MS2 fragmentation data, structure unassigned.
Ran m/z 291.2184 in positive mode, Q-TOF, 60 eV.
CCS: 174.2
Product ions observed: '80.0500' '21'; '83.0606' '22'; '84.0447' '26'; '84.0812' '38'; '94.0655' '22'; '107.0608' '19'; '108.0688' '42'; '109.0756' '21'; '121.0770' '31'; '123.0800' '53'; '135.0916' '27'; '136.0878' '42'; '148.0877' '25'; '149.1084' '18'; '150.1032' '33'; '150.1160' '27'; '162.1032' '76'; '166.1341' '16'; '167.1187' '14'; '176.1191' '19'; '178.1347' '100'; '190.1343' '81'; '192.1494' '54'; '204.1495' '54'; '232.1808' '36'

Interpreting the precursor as [M+H]+ gives M = 291.2184 - 1.0073, i.e. 290.2111 Da.
Formula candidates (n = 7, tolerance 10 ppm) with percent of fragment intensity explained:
C16H26N4O +1.6 ppm, 100%
C13H27FN4O2 -2.3 ppm, 13%
C14H31N2O2P -4.1 ppm, 52%
C15H31ClN2O -4.7 ppm, 22%
C9H23FN10 +6.9 ppm, 70%
Note: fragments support C16H26N4O best. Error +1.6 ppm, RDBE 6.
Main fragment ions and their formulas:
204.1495 C12H18N3+, loss of C4H9NO
192.1494 C11H18N3+, loss of C5H9NO
190.1343 C11H16N3+, loss of C5H11NO
178.1347 C10H16N3+, loss of C6H11NO
162.1032 C9H12N3+, loss of C7H15NO
Substructure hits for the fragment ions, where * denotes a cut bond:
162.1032 *N(*)c1cc(C)nc(CCCC)n1
Note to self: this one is CCCCc1nc(C)cc(N2CCCC(C(=O)NC)C2)n1, C16H26N4O.
